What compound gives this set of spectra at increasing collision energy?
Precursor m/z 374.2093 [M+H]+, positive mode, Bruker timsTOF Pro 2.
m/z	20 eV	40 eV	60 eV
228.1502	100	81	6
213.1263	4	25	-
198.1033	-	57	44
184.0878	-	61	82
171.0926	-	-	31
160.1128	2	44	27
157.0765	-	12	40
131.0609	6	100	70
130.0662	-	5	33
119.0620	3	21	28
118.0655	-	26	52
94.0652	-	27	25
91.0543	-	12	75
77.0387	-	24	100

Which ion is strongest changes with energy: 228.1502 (C14H18N3+) at the low end, 77.0387 (C6H5+) at the high end.
- Note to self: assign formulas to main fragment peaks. 228.1502 C14H18N3+; 213.1263 C13H15N3+; 198.1033 C12H12N3+; 184.0878 C11H10N3+; 171.0926 C11H11N2+; 157.0765 C10H9N2+; 119.0620 C7H7N2+; 94.0652 C6H8N+
- Neutral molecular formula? C21H23N7
- Tentative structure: c1ccc(-n2ncc(NCc3nnnn3-c3ccccc3)c2CCC)c(C)c1
